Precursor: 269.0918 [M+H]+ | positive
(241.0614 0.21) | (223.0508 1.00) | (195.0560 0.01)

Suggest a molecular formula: C15H12N2O3
Formula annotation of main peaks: 241.0614 C13H9N2O3+; 223.0508 C13H7N2O2+
Translate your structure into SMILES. CCOC(=O)c1c[nH]c2c(ccc3cccnc32)c1=O
Which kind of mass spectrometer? Orbitrap ID-X
Collision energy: NCE 30%
